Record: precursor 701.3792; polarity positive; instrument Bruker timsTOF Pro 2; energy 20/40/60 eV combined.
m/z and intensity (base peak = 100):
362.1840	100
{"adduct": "[2M+Na]+", "formula": "C20H25N3O2", "rdbe": "10"}
